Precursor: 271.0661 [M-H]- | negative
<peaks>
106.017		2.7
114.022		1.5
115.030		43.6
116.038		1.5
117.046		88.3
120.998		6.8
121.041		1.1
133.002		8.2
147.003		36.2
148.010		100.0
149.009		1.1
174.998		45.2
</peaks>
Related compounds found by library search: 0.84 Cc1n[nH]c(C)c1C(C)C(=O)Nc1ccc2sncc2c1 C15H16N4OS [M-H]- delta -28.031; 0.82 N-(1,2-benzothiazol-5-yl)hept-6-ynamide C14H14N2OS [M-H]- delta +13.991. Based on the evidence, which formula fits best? C13H12N4OS. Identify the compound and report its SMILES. Cn1cc(CC(=O)Nc2ccc3sncc3c2)cn1. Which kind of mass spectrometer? Bruker timsTOF Pro 2. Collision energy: 60 eV. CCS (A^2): 167.1.
